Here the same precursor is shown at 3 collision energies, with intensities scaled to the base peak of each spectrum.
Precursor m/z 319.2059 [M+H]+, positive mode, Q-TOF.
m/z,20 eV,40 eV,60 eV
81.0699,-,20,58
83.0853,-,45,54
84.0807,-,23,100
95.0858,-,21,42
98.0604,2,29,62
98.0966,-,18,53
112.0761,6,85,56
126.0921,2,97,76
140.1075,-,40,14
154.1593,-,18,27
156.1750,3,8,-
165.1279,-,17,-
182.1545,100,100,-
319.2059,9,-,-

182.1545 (C11H20NO+) rules the low-energy spectrum, and 84.0807 (C5H10N+) rules the high-energy one.
- Assign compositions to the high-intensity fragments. 182.1545 C11H20NO+; 165.1279 C11H17O+; 154.1593 C10H20N+; 140.1075 C8H14NO+; 126.0921 C7H12NO+; 112.0761 C6H10NO+; 98.0966 C6H12N+; 98.0604 C5H8NO+
- Composition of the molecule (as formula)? C15H30N2O3S
- Give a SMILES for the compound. CC(C)CCC1CCCCN1C(=O)NC(C)CS(C)(=O)=O
